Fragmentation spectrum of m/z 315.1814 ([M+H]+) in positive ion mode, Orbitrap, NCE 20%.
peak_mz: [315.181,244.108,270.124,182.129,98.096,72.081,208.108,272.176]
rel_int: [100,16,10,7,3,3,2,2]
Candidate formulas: C17H22N4O2 (-0.5 ppm), C14H26ClF3N2 (+1.5 ppm), C12H22F4N4O (+3.7 ppm), C14H23FN4O3 (-4.1 ppm), C14H28F2O3S (+4.5 ppm); 16 CHNOPSFCl formulas within 5 ppm
Based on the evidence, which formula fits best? C17H22N4O2
Structure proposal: CCN1CCN(c2cc(=O)n(-c3cccc(C)c3)c(=O)[nH]2)CC1
